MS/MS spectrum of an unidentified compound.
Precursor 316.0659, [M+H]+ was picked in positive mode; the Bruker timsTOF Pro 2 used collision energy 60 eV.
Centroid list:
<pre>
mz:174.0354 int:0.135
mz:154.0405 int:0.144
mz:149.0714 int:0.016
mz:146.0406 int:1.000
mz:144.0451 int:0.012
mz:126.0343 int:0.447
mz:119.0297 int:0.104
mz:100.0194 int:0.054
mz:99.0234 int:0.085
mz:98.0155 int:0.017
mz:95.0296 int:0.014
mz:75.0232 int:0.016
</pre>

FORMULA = C16H11ClFN3O
SMILES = CN(C(=O)c1cc(F)cc2cccnc12)c1ccc(Cl)cn1
NAME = N-(5-chloropyridin-2-yl)-6-fluoro-N-methylquinoline-8-carboxamide
